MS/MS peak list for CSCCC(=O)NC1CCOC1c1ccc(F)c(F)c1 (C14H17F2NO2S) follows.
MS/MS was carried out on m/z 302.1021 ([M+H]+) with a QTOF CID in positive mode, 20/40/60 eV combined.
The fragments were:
Intense: [127.0360 [C7H5F2+],182.0783 [C10H10F2N+],200.0889 [C10H12F2NO+],302.1027 [C14H18F2NO2S+]]
Moderate: [75.0269 [C3H7S+],103.0216 [C4H7OS+],145.0454 [C7H7F2O+],153.0512 [C9H7F2+],165.0511 [C10H7F2+],170.0780 [C9H10F2N+],183.0659,284.0912 [C14H16F2NOS+]]
Ion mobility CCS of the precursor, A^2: 166.5
